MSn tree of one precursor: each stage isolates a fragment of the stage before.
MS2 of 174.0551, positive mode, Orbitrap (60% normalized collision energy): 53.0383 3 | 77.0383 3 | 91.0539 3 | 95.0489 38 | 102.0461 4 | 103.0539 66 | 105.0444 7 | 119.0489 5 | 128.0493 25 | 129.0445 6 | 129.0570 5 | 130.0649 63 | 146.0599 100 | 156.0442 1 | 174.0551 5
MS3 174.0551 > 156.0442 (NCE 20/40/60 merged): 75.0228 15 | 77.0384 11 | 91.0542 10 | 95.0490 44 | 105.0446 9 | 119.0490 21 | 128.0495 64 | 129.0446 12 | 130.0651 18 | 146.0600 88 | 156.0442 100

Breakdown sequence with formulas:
C10H8NO2+ -(H2O)-> C10H6NO+
Question: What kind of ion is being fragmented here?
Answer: [M+H]+
Question: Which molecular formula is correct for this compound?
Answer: C10H7NO2
Question: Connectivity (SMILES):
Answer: O=C(O)c1cncc2ccccc12
Question: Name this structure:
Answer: Isoquinoline-4-carboxylic acid
